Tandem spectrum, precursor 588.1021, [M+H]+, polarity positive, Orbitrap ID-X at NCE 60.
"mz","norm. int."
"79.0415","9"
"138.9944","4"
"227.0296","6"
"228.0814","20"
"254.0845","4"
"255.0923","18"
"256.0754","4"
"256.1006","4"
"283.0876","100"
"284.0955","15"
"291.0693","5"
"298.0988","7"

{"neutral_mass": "587.0948", "formula": "C28H16ClF6N5O", "fragments": "138.9944 C7H4ClO+", "class": "Carbonyl compounds", "groups": "ketone; benzene ring; pyridine; trifluoromethyl; aryl chloride", "smiles": "O=C(c1ccccc1Cl)c1cccnc1-c1nnn(Cc2cc(C(F)(F)F)cc(C(F)(F)F)c2)c1-c1ccncc1", "name": "Tradipitant"}
